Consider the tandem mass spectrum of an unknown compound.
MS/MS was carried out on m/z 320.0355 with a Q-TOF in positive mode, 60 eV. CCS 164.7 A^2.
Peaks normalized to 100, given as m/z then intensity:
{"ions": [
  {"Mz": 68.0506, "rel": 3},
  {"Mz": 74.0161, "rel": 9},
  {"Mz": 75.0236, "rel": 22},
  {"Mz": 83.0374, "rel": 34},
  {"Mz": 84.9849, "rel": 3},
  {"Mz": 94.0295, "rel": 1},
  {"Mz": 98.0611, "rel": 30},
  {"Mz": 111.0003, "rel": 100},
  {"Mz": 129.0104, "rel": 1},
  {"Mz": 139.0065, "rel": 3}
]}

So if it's [M+H]+, the molecule itself is 320.0355 - 1.0073 = 319.0282 Da.
Formula: C12H14ClNO5S, +0.3 ppm, RDBE 6 (one of 80 candidates at 10 ppm).
Assigned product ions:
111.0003 C6H4Cl+, loss of C6H11NO5S
98.0611 C5H8NO+, loss of C7H7ClO4S
83.0374 C4H5NO+, loss of C8H10ClO4S
75.0236 C6H3+, loss of C6H12ClNO5S
74.0161 C6H2+, loss of C6H13ClNO5S
Likely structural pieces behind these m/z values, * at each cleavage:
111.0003 *c1cccc(Cl)c1
98.0611 *N1CCC(*)(OC)C1
75.0236 *c1cccc(*)c1
74.0161 *c1cccc(*)c1
Compound: COC1(C(=O)O)CCN(S(=O)(=O)c2cccc(Cl)c2)C1; Formula: C12H14ClNO5S
